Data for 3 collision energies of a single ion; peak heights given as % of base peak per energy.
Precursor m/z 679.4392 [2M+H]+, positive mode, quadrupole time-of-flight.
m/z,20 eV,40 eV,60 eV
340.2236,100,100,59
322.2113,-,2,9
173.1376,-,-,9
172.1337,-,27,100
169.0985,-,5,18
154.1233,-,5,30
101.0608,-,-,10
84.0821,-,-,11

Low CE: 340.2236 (C17H30N3O4+) most intense. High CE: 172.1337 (C9H18NO2+) most intense.
Fragments: 340.2236 C17H30N3O4+, 172.1337 C9H18NO2+, 169.0985 C8H13N2O2+, 154.1233 C9H16NO+, 84.0821 C5H10N+
Formula: C17H29N3O4
Smiles: N(C(=O)N1CC(C)(C)OC2(CCOC2)C1)C1CCN(C(C)=O)CC1
